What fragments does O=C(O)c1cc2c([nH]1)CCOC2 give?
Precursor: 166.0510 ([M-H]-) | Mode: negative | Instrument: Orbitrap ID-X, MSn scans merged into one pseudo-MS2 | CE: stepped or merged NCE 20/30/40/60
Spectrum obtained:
Tall, > 30 %: 92.0502 [C6H6N-]; 136.0398 [C7H6NO2-]. Medium, 5–30 %: 66.0346 [C4H4N-]; 122.0606 [C7H8NO-]; 166.0503 [C8H8NO3-]. Short, ≤ 5 %: 40.0190; 64.0190 [C4H2N-].
